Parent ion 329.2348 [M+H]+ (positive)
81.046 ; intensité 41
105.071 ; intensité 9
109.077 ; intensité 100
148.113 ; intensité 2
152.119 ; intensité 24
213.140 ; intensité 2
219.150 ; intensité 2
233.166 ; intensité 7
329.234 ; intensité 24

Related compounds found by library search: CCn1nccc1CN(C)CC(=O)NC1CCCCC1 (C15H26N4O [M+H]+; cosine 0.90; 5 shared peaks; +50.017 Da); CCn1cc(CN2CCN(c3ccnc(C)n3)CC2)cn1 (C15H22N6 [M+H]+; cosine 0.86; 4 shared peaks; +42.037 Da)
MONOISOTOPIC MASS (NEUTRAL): 328.2263
Assigned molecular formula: C19H28N4O
Formula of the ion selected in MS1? C19H29N4O+
Write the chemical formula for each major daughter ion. 233.166 C14H21N2O+; 152.119 C8H14N3+; 109.077 C6H9N2+; 105.071 C8H9+; 81.046 C4H5N2+
Proposed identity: N-ethyl-2-{[(1-ethyl-1H-pyrazol-5-yl)methyl](methyl)amino}-N-[(3-methylphenyl)methyl]acetamide
SMILES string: CCN(Cc1cccc(C)c1)C(=O)CN(C)Cc1ccnn1CC
Which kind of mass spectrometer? Bruker timsTOF Pro 2
Which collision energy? stepped 20/40/60 eV
Collision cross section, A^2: 181.0
